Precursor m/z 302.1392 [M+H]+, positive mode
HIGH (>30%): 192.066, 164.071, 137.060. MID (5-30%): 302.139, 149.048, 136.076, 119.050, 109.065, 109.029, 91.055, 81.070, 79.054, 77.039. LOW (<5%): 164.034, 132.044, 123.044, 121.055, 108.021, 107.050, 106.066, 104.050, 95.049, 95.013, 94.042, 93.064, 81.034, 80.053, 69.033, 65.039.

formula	C17H19NO4
fragments	192.066 C10H10NO3+; 164.071 C9H10NO2+; 137.060 C8H9O2+
groups	amide; methoxy; benzene ring; furan
smiles	COc1ccc2c(c1)N(C(=O)c1occc1C(C)C)CCO2
instrument	Bruker timsTOF Pro 2
collision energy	20/40/60 eV combined
ccs	170.8
